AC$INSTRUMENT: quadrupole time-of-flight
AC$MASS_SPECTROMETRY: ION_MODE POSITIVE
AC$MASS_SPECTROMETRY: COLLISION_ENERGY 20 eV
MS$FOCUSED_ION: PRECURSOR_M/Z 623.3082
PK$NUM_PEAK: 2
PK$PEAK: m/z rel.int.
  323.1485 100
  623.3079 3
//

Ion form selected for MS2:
[2M+Na]+
What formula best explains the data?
C16H20N4O2
Major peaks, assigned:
323.1485 C16H20N4NaO2+
